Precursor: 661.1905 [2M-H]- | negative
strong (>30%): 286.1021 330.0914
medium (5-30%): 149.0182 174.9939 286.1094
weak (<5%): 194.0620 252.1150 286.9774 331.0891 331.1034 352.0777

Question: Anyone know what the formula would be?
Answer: C16H17N3O3S
Question: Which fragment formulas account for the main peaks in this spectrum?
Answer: 286.1021 C15H16N3OS-; 149.0182 C7H5N2S-
Question: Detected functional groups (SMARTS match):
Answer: carboxylic acid; amide; pyrrolidine; thiophene; pyrazole
Question: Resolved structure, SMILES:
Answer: N1(C(=O)c2ccc(-c3cc[nH]n3)s2)CC2CCCC2C1C(=O)O
Question: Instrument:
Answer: Bruker timsTOF Pro 2
Question: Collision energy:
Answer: 20/40/60 eV combined
Question: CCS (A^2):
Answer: 239.3
